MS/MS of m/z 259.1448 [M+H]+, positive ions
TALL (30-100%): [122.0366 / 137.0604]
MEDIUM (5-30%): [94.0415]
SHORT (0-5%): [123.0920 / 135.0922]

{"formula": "C15H18N2O2", "smiles": "C(c1ccc(OC)c(O)c1)N(C)c1cccc(C)n1", "instrument": "Bruker timsTOF Pro 2", "collision_energy": "40 eV", "ccs": "156.2"}
